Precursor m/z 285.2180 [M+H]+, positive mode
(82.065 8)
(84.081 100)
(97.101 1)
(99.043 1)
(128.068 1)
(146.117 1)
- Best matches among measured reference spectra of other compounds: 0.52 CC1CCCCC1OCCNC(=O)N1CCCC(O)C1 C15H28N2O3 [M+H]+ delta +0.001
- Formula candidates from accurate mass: C15H28N2O3 (+2.6 ppm), C13H25FN6 (-6.2 ppm), C15H28F4 (-7.0 ppm), C8H25FN8O2 (+8.0 ppm)
- What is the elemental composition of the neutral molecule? C15H28N2O3
- Assign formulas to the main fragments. 84.081 C5H10N+; 82.065 C5H8N+
- Top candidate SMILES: O=C(NC1CCCCCC1)N1CCC(OCCO)CC1
- MS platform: Bruker timsTOF Pro 2
- Which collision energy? 60 eV
- CCS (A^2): 168.6
